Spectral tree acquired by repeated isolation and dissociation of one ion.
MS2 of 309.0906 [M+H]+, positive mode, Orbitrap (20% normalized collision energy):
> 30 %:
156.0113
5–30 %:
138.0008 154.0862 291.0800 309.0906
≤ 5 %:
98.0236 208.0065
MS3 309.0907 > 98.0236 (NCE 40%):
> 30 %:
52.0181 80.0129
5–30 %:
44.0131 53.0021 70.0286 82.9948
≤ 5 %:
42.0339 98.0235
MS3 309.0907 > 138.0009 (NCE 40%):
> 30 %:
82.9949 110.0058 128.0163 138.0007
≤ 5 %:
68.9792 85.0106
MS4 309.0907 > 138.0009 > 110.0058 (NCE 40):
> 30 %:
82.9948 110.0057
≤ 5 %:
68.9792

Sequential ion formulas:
C14H17N2O4S+ -(C10H13NO2S)-> C4H4NO2+
C14H17N2O4S+ -(C8H13NO3)-> C6H4NOS+ -(CO)-> C5H4NS+
{"formula": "C14H16N2O4S", "smiles": "CCCCN1C(=O)CC(Sc2ncccc2C(=O)O)C1=O"}
